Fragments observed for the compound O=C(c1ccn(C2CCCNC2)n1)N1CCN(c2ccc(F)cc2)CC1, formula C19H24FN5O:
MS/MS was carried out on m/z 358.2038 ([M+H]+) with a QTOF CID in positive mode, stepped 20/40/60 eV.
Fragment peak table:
"Peak m/z","rel_int (%)"
"84.0810","100"
"95.0243","3"
"178.0978","8"
"181.1140","8"
"232.0885","2"
"275.1307","5"
"358.2046","60"
